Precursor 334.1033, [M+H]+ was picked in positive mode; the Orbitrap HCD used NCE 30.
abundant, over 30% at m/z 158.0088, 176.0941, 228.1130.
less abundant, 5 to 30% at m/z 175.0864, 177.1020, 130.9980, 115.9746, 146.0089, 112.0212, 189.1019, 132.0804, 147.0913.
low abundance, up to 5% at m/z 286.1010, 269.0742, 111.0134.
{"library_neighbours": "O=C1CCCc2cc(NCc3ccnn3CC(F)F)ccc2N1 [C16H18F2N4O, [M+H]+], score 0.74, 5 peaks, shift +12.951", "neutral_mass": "333.0970", "formula": "C16H19N3OS2", "precursor_ion": "C16H20N3OS2+", "fragments": "189.1019 C11H13N2O+, 177.1020 C10H13N2O+, 176.0941 C10H12N2O+, 175.0864 C10H11N2O+, 158.0088 C6H8NS2+, 146.0089 C5H8NS2+, 132.0804 C9H10N+, 112.0212 C5H6NS+", "smiles": "CSCc1cnc(CNc2ccc3c(c2)CCCC(=O)N3)s1"}
